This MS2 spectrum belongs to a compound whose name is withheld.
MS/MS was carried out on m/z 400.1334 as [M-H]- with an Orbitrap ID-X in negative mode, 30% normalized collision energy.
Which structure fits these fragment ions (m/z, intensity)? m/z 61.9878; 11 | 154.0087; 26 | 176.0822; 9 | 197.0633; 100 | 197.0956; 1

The [M-H]- assignment implies a neutral mass of 400.1334 + 1.0073 = 401.1407 Da.
Exam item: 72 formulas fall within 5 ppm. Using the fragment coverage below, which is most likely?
C12H24F5N3O4S -0.2 ppm, 100%
C10H21F2N9O4S +0.4 ppm, 100%
C20H23N3O4S -0.6 ppm, 100%
C14H24N7O3PS +1.9 ppm, 100%
C17H21F2N3O6 +2.1 ppm, 100%
Product-ion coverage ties C20H23N3O4S with C17H21F2N3O6; formula assigned as C20H23N3O4S (-0.6 ppm, RDBE 11).
Fragment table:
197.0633 C10H13O2S-, loss of C10H9N3O2
176.0822 C9H10N3O-, loss of C11H12O3S
Product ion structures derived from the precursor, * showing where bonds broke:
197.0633 *Cc1ccc(S(=O)(=O)C(C)C)cc1
176.0822 *NCc1ccc(-c2ccnn2C)o1
Output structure CC(C)S(=O)(=O)c1ccc(CC(=O)NCc2ccc(-c3ccnn3C)o2)cc1, formula C20H23N3O4S.
